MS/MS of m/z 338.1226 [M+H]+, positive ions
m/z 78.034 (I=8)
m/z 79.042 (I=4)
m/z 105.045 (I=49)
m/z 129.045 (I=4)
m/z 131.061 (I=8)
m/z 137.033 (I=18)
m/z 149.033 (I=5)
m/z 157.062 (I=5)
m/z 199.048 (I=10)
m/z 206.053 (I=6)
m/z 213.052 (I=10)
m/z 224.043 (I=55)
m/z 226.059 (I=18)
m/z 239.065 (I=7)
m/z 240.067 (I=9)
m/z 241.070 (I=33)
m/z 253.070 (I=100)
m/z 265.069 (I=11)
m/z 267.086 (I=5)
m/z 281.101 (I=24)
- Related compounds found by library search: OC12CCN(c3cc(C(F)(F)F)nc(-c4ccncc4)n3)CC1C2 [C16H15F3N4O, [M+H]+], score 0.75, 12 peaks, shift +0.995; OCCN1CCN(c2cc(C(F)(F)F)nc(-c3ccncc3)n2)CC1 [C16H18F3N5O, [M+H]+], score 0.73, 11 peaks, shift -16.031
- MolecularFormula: C15H14F3N5O
- Write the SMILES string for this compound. CC1CN(c2cc(C(F)(F)F)nc(-c3cccnc3)n2)CC(=O)N1
- Compound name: 6-methyl-4-[2-(pyridin-3-yl)-6-(trifluoromethyl)pyrimidin-4-yl]piperazin-2-one
- Instrument: Bruker timsTOF Pro 2
- Collision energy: 60 eV
- CCS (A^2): 182.2
